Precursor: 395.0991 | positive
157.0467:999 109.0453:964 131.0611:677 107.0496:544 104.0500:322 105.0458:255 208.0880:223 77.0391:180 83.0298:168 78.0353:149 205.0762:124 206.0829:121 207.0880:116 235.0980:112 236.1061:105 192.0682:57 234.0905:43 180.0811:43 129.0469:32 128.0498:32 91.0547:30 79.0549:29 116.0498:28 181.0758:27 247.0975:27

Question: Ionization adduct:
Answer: [M+H]+
Question: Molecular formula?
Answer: C17H16F2N4O3S
Question: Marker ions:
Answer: 91.0547 = benzyl/tropylium, 77.0391 = phenyl
Question: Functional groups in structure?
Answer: sulfone; benzene ring; pyridine
Question: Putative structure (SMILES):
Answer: CCn1c(-c2ccccn2)nnc1S(=O)(=O)Cc1cccc(OC(F)F)c1
Question: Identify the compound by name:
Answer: 2-(5-{[3-(difluoromethoxy)phenyl]methanesulfonyl}-4-ethyl-4H-1,2,4-triazol-3-yl)pyridine
Question: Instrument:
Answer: Bruker timsTOF Pro 2
Question: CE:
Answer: 60 eV
Question: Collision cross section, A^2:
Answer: 175.8
